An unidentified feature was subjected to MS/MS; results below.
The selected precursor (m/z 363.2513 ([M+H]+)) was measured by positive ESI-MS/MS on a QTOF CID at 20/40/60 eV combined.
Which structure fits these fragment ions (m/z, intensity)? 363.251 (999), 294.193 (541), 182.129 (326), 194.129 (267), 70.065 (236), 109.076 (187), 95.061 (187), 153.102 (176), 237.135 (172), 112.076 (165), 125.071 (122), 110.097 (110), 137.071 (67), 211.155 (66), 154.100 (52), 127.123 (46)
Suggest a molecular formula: C18H30N6O2. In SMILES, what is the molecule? CN1CCOC(CNC(=O)NCC2CCN2C2CC2)C1c1cnn(C)c1.
